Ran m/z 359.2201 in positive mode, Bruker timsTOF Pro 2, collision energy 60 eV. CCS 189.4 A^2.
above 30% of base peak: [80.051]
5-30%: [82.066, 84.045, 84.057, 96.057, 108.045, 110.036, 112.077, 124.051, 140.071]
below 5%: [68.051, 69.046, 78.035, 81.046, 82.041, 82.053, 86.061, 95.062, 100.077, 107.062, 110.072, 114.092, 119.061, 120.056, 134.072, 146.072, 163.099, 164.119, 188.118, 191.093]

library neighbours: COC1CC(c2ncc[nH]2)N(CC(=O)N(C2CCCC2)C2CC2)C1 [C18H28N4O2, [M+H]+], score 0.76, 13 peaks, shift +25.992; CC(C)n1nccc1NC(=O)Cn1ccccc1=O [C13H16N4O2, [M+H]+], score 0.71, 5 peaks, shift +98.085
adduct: [M+H]+
formula: C18H26N6O2
fragments: 140.071 C7H10NO2+; 124.051 C5H6N3O+; 112.077 C6H10NO+; 110.036 C4H4N3O+; 108.045 C6H6NO+; 96.057 C4H6N3+; 84.057 C3H6N3+; 80.051 C5H6N+
smiles: COC1CC(c2ncc[nH]2)N(CC(=O)Nc2ccnn2C2CCCC2)C1
